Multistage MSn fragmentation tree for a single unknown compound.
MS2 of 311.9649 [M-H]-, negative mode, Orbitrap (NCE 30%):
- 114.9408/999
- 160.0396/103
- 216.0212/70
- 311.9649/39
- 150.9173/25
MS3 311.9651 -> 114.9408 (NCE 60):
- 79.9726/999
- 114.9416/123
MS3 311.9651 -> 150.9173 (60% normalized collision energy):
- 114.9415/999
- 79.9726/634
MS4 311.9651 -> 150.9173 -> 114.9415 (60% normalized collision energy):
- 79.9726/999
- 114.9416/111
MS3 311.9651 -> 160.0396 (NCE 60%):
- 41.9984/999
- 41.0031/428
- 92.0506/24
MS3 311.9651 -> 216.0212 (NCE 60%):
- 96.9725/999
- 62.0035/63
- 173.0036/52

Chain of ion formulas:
C13H8Cl2NO2S- -(C9H8ClNO2)-> C4ClS-
C13H8Cl2NO2S- -(C9H7NO2)-> C4HCl2S- -(ClH)-> C4ClS-
C13H8Cl2NO2S- -(C4H2Cl2S)-> C9H6NO2-
FORMULA: C13H9Cl2NO2S
SMILES: c1cc(NC(=O)c2cc(Cl)sc2Cl)ccc1C(C)=O
NAME: N-(4-acetylphenyl)-2,5-dichlorothiophene-3-carboxamide
